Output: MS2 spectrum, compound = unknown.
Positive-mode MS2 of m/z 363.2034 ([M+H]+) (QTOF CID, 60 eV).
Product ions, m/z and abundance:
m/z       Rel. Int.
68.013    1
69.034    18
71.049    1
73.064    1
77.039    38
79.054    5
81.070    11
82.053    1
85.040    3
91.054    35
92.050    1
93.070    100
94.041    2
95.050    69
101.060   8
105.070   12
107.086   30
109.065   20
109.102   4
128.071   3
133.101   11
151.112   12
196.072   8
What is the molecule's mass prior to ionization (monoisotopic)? 362.1954
For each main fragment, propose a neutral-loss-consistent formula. 95.050 C6H7O+; 93.070 C7H9+; 77.039 C6H5+
Product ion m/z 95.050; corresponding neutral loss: C12H20N4O3
Write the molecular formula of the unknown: C18H26N4O4
Elucidated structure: COC1COCC1n1cc(C(=O)NC23CC4CC(CC(O)(C4)C2)C3)nn1
